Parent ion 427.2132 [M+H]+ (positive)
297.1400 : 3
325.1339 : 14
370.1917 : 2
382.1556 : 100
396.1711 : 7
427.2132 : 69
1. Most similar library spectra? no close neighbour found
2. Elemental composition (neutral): C26H26N4O2
3. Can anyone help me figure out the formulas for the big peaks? 396.1711 C25H22N3O2+; 382.1556 C24H20N3O2+; 325.1339 C22H17N2O+
4. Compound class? Indoles and derivatives / Indolecarboxylic acids and derivatives
5. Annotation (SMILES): CNC(=O)c1ccc2c(C(=Nc3cccc(CN(C)C)c3)c3ccccc3)c(O)[nH]c2c1
6. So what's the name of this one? MEK inhibitor
7. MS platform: Orbitrap ID-X
8. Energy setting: NCE 20%
